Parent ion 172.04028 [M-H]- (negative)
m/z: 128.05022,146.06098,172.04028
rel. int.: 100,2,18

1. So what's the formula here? C10H7NO2
2. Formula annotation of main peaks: 128.05022 C9H6N-
3. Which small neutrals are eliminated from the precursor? CO2 (carbon dioxide) to 128.05022
4. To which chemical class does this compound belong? Organoheterocyclic compounds > Quinolines and derivatives > Quinoline carboxylic acids
5. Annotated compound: Quinoline-4-carboxylic acid
6. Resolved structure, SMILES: O=C(O)c1ccnc2ccccc12
7. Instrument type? Orbitrap ID-X
8. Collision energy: stepped or merged NCE 15/20/60
